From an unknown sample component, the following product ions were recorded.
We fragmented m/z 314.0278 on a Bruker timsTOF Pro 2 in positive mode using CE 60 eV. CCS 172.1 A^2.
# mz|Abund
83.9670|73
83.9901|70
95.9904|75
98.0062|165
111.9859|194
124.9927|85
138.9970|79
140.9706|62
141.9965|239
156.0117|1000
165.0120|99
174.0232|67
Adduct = [M+H]+
Precursor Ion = C11H12N3O4S2+
Formula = C11H11N3O4S2
Smiles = COCc1nc(C(=O)NCc2nc(C(=O)O)cs2)cs1
Name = 2-({[2-(methoxymethyl)-1,3-thiazol-4-yl]formamido}methyl)-1,3-thiazole-4-carboxylic acid
